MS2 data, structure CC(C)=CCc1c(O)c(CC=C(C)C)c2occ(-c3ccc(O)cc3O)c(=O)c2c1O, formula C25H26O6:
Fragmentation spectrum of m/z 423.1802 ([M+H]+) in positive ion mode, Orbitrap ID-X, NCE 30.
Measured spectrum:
Mz 311.0553 Int 100 "C17H11O6+"
Mz 367.1177 Int 15 "C21H19O6+"
Mz 293.0450 Int 5 "C17H9O5+"
